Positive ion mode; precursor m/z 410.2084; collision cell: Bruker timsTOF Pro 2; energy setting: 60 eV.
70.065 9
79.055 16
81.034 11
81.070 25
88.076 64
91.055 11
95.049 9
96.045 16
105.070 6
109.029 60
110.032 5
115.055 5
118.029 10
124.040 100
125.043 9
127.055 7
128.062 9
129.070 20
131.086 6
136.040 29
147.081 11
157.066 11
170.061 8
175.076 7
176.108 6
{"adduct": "[M+H]+", "neutral_mass": "409.2002", "candidate_formulas": "C13H31ClF3N7S (+2.2 ppm), C23H27N3O4 (+2.4 ppm), C18H27F4N3O3 (+5.5 ppm), C21H26F3N3O2 (+8.3 ppm), C19H37ClNO2PS (+9.8 ppm); 91 CHNOPSFCl formulas within 10 ppm", "formula": "C23H27N3O4", "smiles": "N#Cc1cccc(OCc2ccoc2C(=O)NCC2(N3CCOCC3)CCCC2)c1"}
